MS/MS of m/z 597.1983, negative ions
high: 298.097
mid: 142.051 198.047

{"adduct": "[2M-H]-", "formula": "C13H18ClN3O3", "smiles": "CC(C)c1ncc(Cl)c(C(=O)NCC(C)(C)C(=O)O)n1", "instrument": "Bruker timsTOF Pro 2", "collision_energy": "60 eV"}
